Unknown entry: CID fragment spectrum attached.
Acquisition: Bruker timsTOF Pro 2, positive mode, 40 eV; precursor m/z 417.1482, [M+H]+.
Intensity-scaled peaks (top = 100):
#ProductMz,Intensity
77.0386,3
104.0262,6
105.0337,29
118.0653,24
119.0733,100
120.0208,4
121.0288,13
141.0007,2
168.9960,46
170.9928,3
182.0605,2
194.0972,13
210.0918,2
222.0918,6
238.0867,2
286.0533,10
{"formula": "C21H24N2O5S", "groups": "ester; amide; aniline nitrogen; sulfonamide; benzene ring", "smiles": "CC(C)CNC(=O)COC(=O)c1cccc(S(=O)(=O)N2CCc3ccccc32)c1"}
